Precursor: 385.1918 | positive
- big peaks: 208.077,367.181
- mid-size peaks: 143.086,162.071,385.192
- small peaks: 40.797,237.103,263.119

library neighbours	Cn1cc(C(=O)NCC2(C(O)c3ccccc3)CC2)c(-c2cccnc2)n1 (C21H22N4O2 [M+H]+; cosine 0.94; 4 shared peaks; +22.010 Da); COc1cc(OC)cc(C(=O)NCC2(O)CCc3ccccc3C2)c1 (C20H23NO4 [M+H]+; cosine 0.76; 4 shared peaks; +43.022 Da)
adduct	[M+H]+
formula	C22H25FN2O3
precursor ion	C22H26FN2O3+
neutral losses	H2O (water) to 367.181
smiles	O=C(NCC1(C(O)c2ccccc2)CC1)c1cc(F)ccc1N1CCOCC1
instrument	Orbitrap ID-X
collision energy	NCE 20%
